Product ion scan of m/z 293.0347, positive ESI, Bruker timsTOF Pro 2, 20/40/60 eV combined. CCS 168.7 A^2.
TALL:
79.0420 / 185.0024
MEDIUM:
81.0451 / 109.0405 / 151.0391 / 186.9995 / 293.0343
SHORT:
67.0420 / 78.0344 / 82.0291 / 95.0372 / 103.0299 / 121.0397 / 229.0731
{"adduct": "[M+H]+", "fragments": "109.0405 C5H5N2O+, 79.0420 C5H5N+", "formula": "C11H8N4O4S", "smiles": "O=S(=O)(Nc1nnc(-c2ccco2)o1)c1cccnc1"}
